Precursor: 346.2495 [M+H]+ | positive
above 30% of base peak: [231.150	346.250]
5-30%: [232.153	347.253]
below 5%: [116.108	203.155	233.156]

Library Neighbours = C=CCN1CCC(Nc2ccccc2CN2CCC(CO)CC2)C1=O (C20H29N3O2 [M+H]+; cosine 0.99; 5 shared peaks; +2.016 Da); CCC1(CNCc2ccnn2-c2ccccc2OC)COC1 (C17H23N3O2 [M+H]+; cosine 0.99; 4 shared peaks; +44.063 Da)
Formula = C20H31N3O2
Fragments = 231.150 C14H19N2O+
Smiles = CC(C)N1CCC(Nc2ccccc2CN2CCC(CO)CC2)C1=O
Instrument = Bruker timsTOF Pro 2
Collision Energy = 20 eV
Ccs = 184.1
